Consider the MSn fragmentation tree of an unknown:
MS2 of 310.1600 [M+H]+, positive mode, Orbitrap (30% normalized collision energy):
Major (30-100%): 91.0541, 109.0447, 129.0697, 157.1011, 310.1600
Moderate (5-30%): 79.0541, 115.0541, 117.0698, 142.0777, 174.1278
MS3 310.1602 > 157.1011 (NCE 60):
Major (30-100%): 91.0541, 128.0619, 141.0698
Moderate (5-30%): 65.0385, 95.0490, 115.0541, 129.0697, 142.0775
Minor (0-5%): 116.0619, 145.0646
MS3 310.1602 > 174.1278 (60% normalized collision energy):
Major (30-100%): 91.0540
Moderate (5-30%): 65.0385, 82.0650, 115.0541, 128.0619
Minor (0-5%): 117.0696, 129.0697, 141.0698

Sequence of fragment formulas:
C20H21FNO+ -(C8H8FNO)-> C12H13+
C20H21FNO+ -(C8H5FO)-> C12H16N+
Formula	C20H20FNO
Smiles	C1C(c2ccccc2)CC12CN(C(=O)Cc1ccc(F)cc1)C2
